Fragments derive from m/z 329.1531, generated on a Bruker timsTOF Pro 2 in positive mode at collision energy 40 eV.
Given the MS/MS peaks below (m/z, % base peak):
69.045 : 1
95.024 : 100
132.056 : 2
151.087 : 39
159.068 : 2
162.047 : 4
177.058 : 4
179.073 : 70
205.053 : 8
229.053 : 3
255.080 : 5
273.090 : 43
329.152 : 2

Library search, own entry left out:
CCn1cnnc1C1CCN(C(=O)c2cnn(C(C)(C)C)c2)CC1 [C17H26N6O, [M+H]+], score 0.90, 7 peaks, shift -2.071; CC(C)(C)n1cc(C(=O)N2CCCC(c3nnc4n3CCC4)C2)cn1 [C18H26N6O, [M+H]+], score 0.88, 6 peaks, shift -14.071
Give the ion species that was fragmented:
[M+H]+
What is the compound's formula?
C16H17FN6O
What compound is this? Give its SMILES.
n1cc(C(=O)Nc2ccc(F)c(-c3nc[nH]n3)c2)cn1CC(C)C
